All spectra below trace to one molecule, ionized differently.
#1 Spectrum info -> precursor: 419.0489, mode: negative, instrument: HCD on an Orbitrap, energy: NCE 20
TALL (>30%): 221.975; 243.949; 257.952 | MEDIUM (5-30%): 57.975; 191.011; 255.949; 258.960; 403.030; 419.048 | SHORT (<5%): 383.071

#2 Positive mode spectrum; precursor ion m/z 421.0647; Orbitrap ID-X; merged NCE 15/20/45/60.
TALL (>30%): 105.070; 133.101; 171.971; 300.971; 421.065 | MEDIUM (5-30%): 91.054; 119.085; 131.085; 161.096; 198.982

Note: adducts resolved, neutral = 420.0562 from 419.0489 as [M-H]-; 420.0574 from 421.0647 as [M+H]+.
1. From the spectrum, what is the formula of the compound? C19H18Cl2N4OS
2. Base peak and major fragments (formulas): from the [M+H]+ precursor, 300.971 C10H7Cl2N4OS+, 161.096 C11H13O+, 133.101 C10H13+, 131.085 C10H11+, 105.070 C8H9+
3. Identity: 2-{[4-amino-5-(2,4-dichlorophenyl)-4H-1,2,4-triazol-3-yl]sulfanyl}-1-(2,4,6-trimethylphenyl)ethanone
4. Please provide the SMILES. Cc1cc(C)c(C(=O)CSc2nnc(-c3ccc(Cl)cc3Cl)n2N)c(C)c1
